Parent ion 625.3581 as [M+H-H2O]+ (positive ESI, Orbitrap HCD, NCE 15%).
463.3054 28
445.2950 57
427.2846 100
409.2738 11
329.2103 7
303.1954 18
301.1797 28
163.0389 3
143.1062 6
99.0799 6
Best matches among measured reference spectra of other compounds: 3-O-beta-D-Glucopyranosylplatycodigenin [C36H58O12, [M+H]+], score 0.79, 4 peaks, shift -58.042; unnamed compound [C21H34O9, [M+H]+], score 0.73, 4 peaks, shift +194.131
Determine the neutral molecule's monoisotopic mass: 642.3615
Possible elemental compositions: C33H54O12 (-0.2 ppm), C35H48F6N2O2 (-0.9 ppm), C36H47FN8S (-2.3 ppm), C30H61Cl2N4O2PS (-2.5 ppm), C28H53F6N2O5P (+2.7 ppm); 212 CHNOPSFCl formulas within 5 ppm
Assigned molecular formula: C33H54O12
Fragment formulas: 463.3054 C27H43O6+, 445.2950 C27H41O5+, 427.2846 C27H39O4+, 409.2738 C27H37O3+, 329.2103 C21H29O3+, 303.1954 C19H27O3+, 301.1797 C19H25O3+, 143.1062 C8H15O2+
Which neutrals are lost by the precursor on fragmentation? C6H10O5 (an anhydrohexose) to 463.3054; C6H12O6 (a hexose) to 445.2950
Chemical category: Lipids and lipid-like molecules > Steroids and steroid derivatives > Bile acids, alcohols and derivatives
How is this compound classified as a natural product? Terpenoids; Steroids; Ecdysteroids
Which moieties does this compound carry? ketone; alcohol; glycoside; steroid-type tetracycle
In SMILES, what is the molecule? CC(C)(CCC(O)C(C)(O)C1CCC2(O)C3=CC(=O)C4CC(O)C(O)CC4(C)C3CCC12C)OC1OC(CO)C(O)C(O)C1O
It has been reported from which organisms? Rhaponticum carthamoides, Pfaffia iresinoides
